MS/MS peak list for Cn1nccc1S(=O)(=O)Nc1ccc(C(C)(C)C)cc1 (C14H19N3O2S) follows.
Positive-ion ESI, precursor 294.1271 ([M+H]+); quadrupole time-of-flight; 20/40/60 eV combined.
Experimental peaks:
77.039 / 3.4 C6H5+
81.045 / 3.7 C4H5N2+
83.061 / 3.9 C4H7N2+
91.055 / 9.6
93.058 / 7.8 C6H7N+
105.070 / 4.2
106.067 / 7.6
108.081 / 12.3
118.066 / 6.5
120.081 / 5.5
131.086 / 3.2 C10H11+
132.081 / 11.7 C9H10N+
133.088 / 10.9 C9H11N+
134.097 / 11.9 C9H12N+
148.112 / 19.9 C10H14N+
174.103 / 4.0
200.119 / 7.2
230.166 / 12.8
238.065 / 3.4 C10H12N3O2S+
294.127 / 100.0 C14H20N3O2S+
